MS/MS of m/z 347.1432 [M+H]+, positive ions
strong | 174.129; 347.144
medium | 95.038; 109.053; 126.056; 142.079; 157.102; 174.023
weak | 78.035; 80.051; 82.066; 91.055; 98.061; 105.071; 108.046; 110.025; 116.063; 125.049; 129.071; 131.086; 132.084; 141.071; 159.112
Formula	C18H22N2O3S
Fragments	174.129 C12H16N+, 174.023 C6H8NO3S+, 142.079 C11H10+, 109.053 C6H7NO+, 95.038 C5H5NO+
Smiles	COc1ccc(S(=O)(=O)N2CC(c3ccc(C)cc3)CC2C)cn1
Instrument	Bruker timsTOF Pro 2
Collision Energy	stepped 20/40/60 eV
Ccs	186.4
